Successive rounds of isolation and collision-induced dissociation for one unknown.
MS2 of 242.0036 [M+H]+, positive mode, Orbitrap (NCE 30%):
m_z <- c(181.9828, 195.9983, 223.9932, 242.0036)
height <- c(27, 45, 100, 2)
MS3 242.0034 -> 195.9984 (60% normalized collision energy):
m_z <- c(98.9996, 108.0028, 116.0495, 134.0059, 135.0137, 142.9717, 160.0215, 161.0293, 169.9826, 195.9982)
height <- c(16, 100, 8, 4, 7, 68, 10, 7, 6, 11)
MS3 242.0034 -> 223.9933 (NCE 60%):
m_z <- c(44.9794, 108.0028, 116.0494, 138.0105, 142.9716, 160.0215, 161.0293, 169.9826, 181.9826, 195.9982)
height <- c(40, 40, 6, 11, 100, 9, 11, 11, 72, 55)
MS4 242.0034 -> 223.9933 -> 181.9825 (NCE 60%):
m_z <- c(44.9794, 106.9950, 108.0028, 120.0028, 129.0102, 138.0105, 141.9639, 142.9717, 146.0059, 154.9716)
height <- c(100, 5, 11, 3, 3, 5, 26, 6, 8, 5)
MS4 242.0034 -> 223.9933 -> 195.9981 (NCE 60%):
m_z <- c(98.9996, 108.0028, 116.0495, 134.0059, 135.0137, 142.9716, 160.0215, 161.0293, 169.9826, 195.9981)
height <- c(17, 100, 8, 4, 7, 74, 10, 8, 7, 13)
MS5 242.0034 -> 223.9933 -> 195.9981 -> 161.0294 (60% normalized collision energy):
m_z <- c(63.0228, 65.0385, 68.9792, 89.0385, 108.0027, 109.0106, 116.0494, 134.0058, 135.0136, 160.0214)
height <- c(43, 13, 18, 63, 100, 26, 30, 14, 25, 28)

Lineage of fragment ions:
C10H9ClNO2S+ -(CH2O2)-> C9H7ClNS+
C10H9ClNO2S+ -(H2O)-> C10H7ClNOS+ -(C2H2O)-> C8H5ClNS+
C10H9ClNO2S+ -(H2O)-> C10H7ClNOS+ -(CO)-> C9H7ClNS+ -(Cl)-> C9H7NS+
1. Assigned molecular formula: C10H8ClNO2S
2. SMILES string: c1c(Cl)ccc2sc(CCC(=O)O)nc12
